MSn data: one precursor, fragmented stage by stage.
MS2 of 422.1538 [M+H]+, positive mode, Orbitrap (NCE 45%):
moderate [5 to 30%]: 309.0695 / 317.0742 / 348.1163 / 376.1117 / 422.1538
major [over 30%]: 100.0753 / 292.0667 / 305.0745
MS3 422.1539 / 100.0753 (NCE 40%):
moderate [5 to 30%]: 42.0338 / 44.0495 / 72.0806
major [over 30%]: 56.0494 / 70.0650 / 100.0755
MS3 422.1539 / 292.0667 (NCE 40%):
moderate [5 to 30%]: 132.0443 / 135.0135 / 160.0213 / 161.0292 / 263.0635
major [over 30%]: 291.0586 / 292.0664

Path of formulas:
C23H24N3O3S+, minus C18H14N2O2S gives C5H10NO+
C23H24N3O3S+, minus C6H12NO2 gives C17H12N2OS+
Formula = C23H23N3O3S
Name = Foliglurax
Smiles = ON=c1cc(-c2cc3sccc3cn2)oc2ccc(CCCN3CCOCC3)cc12
